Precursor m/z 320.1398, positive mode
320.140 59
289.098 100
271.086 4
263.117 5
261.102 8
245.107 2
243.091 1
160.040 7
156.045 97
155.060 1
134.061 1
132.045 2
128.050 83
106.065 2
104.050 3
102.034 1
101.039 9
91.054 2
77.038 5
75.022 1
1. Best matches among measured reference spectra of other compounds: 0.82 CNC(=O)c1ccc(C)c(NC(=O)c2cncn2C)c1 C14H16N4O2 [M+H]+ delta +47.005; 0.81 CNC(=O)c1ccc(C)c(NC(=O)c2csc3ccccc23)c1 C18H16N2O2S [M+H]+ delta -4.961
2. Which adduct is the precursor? [M+H]+
3. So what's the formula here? C19H17N3O2
4. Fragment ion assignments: 289.098 C18H13N2O2+; 261.102 C17H13N2O+; 156.045 C10H6NO+; 128.050 C9H6N+; 101.039 C8H5+
5. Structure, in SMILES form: CNC(=O)c1cccc(NC(=O)c2ccc3ncccc3c2)c1C
6. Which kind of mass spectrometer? Bruker timsTOF Pro 2
7. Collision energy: stepped 20/40/60 eV
8. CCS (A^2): 175.2
